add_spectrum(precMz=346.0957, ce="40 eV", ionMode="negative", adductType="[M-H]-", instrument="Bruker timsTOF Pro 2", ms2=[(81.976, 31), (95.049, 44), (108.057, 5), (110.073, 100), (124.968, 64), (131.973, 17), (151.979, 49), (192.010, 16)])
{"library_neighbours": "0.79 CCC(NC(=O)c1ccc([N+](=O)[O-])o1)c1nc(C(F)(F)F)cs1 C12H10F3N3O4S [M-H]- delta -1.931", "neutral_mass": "347.1028", "formula": "C13H16F3N5OS", "groups": "urea; pyrazole; thiazole; trifluoromethyl", "smiles": "CCC(NC(=O)Nc1cc(C)nn1C)c1nc(C(F)(F)F)cs1", "name": "3-(1,3-dimethyl-1H-pyrazol-5-yl)-1-{1-[4-(trifluoromethyl)-1,3-thiazol-2-yl]propyl}urea"}
